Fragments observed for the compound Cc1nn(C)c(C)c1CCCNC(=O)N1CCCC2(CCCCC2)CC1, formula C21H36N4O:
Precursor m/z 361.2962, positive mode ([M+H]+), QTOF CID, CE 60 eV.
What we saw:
strong (>30%): 81.071 [C6H9+] 95.086 [C7H11+] 109.102 [C8H13+] 123.092 [C7H11N2+] 168.175 [C11H22N+] 194.129 [C10H16N3O+]
medium (5-30%): 67.055 [C5H7+] 79.055 [C6H7+] 83.086 [C6H11+] 84.081 [C5H10N+] 93.070 [C7H9+] 98.061 [C5H8NO+] 107.086 [C8H11+] 111.092 [C6H11N2+] 112.076 [C6H10NO+] 151.124 [C9H15N2+]
Collision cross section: 192.7
